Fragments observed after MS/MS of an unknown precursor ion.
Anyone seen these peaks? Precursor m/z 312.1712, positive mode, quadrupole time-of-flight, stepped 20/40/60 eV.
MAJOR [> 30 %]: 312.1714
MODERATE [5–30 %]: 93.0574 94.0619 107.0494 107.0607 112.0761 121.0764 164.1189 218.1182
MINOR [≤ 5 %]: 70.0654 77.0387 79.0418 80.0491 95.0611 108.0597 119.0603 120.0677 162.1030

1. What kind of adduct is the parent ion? [M+H]+
2. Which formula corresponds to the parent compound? C18H21N3O2
3. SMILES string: C(CC(=O)N1CCN(c2ccncc2)CC1)c1ccc(O)cc1
